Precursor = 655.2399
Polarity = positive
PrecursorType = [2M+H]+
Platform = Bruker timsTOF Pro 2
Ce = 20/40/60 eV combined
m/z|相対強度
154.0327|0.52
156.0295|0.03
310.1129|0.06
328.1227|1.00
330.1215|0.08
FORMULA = C16H17N5OS
SMILES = CC(C)c1nc(C(=O)Nc2cccc(-c3ncn(C)n3)c2)cs1
